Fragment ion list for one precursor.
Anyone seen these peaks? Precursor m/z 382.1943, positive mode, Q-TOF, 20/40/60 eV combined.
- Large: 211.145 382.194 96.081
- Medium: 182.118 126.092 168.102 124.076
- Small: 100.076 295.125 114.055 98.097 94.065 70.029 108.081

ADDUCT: [M+H]+
FORMULA: C19H25F2N3O3
NAME: N-(3,4-difluorophenyl)-3-[3-(morpholine-4-carbonyl)piperidin-1-yl]propanamide
SMILES: O=C(CCN1CCCC(C(=O)N2CCOCC2)C1)Nc1ccc(F)c(F)c1
